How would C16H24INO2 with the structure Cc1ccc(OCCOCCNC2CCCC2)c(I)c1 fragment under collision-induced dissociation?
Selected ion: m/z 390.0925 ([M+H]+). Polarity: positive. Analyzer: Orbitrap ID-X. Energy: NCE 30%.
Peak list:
+++ (>30%)	112.112 [C7H14N+] 44.049 [C2H6N+]
++ (5-30%)	390.092 [C16H25INO2+] 322.029 [C11H17INO2+]
+ (<5%)	134.073 [C9H10O+]
